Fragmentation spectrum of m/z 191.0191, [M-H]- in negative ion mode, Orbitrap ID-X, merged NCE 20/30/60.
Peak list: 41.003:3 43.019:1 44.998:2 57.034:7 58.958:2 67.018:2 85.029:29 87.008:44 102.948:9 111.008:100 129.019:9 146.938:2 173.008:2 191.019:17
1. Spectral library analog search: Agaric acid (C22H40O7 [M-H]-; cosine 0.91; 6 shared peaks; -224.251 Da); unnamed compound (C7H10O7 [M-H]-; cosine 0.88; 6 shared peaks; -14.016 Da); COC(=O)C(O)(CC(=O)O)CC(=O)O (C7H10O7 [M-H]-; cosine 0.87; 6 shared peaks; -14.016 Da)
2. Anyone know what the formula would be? C6H8O7
3. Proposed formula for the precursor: C6H7O7-
4. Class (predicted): Tricarboxylic acids and derivatives
5. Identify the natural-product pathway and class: Fatty acids / Fatty Acids and Conjugates / Hydroxy fatty acids
6. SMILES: O=C(O)CC(O)(CC(=O)O)C(=O)O
7. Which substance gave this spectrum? citric acid
8. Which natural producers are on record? Caenorhabditis elegans, Aronia melanocarpa, among others
